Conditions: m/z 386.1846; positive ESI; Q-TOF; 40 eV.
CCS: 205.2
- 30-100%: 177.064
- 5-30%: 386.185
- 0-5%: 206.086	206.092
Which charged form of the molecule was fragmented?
[M+Na]+
Which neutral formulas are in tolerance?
C9H24F3N9O3 (-0.1 ppm), C22H25N3O2 (+1.9 ppm), C12H23F2N9O2 (+3.0 ppm), C17H26ClN7 (+4.3 ppm), C18H21N9 (+9.3 ppm); 43 CHNOPSFCl formulas within 10 ppm
Candidate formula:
C22H25N3O2
Fragment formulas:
206.092 C10H12N3O2+; 177.064 C7H10N2NaO2+
Which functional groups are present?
amide, urea, benzene ring, pyrrolidine
Canonical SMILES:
O=C(CNC(=O)N1CC=C(c2cccc3ccccc23)CC1)N1CCCC1
